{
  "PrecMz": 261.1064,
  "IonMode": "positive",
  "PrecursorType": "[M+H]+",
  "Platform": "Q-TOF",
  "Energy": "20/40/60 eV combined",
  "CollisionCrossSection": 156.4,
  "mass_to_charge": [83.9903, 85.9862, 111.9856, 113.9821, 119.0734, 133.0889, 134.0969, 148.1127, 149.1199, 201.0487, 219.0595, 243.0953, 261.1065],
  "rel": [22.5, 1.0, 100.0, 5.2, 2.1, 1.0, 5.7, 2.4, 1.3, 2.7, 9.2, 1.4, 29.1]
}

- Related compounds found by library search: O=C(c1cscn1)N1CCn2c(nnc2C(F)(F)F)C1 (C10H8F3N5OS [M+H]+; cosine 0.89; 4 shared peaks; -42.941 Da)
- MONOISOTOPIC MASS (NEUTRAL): 260.0983
- Formula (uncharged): C14H16N2OS
- Note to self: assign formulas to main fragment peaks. 219.0595 C11H11N2OS+; 134.0969 C9H12N+; 111.9856 C4H2NOS+; 83.9903 C3H2NS+
- Deduced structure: CC(C)c1ccc(N(C)C(=O)c2cscn2)cc1
